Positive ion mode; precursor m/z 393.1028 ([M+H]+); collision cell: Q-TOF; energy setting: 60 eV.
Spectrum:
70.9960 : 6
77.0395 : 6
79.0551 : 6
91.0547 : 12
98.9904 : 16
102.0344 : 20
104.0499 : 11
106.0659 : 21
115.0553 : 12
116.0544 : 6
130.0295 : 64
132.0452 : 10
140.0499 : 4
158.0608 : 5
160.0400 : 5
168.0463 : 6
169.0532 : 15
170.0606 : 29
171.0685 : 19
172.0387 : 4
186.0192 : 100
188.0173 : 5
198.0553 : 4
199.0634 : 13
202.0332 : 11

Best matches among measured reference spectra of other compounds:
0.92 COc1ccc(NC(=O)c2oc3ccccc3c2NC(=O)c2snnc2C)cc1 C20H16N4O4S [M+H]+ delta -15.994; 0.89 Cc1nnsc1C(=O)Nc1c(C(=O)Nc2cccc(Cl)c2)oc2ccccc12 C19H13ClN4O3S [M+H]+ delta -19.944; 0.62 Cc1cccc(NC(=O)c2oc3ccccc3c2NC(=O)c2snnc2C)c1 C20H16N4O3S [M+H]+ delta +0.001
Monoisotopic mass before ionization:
392.0943
Which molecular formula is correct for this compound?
C20H16N4O3S
What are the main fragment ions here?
186.0192 C10H4NO3+, 132.0452 C8H6NO+, 130.0295 C8H4NO+, 106.0659 C7H8N+, 104.0499 C7H6N+, 102.0344 C7H4N+, 91.0547 C7H7+, 77.0395 C6H5+
Which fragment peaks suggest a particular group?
77.0395 = phenyl
Resolved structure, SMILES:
Cc1ccc(NC(=O)c2oc3ccccc3c2NC(=O)c2snnc2C)cc1
